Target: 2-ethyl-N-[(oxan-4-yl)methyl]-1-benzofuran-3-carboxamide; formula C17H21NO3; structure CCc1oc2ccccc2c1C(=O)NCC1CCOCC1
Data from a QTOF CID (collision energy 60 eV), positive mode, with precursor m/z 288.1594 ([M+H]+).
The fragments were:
strong (>30%): 102.047 [C8H6+] 115.054 [C9H7+] 130.041 [C9H6O+] 91.054 [C7H7+] 117.070 [C9H9+] 173.060 [C11H9O2+] 158.037 [C10H6O2+]
medium (5-30%): 127.054 [C10H7+] 145.065 [C10H9O+] 144.057 [C10H8O+] 110.024
weak (<5%): 77.039 [C6H5+] 76.031
CCS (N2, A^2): 169.4
